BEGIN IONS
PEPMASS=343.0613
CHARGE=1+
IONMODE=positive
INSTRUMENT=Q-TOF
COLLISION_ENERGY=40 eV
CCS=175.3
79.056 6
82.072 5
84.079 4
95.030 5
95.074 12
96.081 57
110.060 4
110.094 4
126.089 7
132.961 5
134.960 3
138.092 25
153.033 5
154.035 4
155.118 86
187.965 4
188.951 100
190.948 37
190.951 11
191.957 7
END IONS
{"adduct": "[M+H]+", "formula": "C15H16Cl2N2O3", "smiles": "Cc1noc(C)c1C(C)CNC(=O)c1c(O)cc(Cl)cc1Cl"}
